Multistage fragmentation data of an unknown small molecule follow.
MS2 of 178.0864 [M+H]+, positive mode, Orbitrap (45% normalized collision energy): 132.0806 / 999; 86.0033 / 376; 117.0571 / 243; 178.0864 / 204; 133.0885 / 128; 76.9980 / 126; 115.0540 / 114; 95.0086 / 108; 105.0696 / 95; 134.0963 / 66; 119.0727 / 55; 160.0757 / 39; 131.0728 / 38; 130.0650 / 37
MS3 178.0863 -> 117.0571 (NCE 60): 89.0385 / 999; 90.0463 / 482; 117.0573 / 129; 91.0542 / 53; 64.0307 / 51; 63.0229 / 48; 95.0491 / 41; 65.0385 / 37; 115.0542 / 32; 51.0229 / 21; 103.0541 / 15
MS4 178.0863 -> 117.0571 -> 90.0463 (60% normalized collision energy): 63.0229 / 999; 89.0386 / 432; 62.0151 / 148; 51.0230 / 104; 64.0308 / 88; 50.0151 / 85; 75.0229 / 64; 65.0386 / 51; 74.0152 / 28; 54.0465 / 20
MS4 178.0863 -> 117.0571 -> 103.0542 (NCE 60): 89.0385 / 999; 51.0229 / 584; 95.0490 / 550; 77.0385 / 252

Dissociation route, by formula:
C10H12NO2+ -(C2H5O2)-> C8H7N+ -(CHN)-> C7H6+
C10H12NO2+ -(C2H5O2)-> C8H7N+ -(N)-> C8H7+
- Best-fit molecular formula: C10H11NO2
- Identify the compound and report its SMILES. O=C(O)Cc1ccc2c(c1)NCC2
